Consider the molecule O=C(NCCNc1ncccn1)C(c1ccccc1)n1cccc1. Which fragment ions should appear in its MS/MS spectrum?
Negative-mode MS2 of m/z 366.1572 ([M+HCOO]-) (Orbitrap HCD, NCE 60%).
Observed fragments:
```
  41.9980:11
  44.9976:100
  156.0810:50
```
